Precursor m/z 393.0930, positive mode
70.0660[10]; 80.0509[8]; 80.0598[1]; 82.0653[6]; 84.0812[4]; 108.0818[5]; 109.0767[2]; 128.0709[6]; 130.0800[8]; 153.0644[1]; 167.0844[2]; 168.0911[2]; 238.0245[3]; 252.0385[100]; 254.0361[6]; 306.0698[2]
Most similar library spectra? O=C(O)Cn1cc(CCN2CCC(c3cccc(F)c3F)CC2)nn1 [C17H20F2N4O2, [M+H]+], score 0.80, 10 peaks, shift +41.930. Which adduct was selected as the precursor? [M+H]+. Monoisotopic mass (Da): 392.0848. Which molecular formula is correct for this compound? C17H21BrN4O2. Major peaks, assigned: 252.0385 C12H15BrN+, 108.0818 C7H10N+, 82.0653 C5H8N+, 80.0509 C5H6N+, 70.0660 C4H8N+. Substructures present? carboxylic acid, tertiary amine, benzene ring, piperidine, aryl bromide. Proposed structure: O=C(O)Cn1cc(CCN2CCC(c3cccc(Br)c3)CC2)nn1. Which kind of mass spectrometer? Bruker timsTOF Pro 2. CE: 40 eV. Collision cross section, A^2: 193.0.
